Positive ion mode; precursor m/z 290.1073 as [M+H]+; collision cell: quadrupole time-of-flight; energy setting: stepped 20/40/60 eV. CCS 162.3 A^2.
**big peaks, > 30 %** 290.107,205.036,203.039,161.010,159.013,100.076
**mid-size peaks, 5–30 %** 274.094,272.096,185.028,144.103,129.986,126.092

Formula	C12H17ClFN3O2
Smiles	OC(CNc1ncc(Cl)cc1F)CN1CCOCC1
